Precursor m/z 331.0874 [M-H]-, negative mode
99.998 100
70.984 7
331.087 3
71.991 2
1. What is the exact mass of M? 332.0943
2. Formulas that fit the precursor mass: C9H15F3N4O6 (+0.9 ppm), C15H16N4O3S (+1.1 ppm), C12H23ClFO5P (-2.7 ppm), C14H19Cl2FN4 (-7.2 ppm), C11H22ClFN2O4S (-7.9 ppm); 80 CHNOPSFCl formulas within 10 ppm
3. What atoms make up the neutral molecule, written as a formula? C15H16N4O3S
4. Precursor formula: C15H15N4O3S-
5. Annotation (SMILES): O=C(Nc1cnns1)NC(c1ccc2c(c1)OCCO2)C1CC1
6. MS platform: Bruker timsTOF Pro 2
7. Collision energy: 20 eV
8. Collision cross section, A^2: 183.1
